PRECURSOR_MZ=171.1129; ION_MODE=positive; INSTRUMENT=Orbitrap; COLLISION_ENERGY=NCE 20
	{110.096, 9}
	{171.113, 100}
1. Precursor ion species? [M+H]+
2. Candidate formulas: C8H14N2O2 (+0.6 ppm)
3. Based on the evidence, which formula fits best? C8H14N2O2
4. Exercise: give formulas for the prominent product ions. 110.096 C7H12N+
5. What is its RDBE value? 3
6. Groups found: carboxylic acid; primary amine; tertiary amine; piperidine
7. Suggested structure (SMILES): NC1(C(=O)O)CN2CCC1CC2
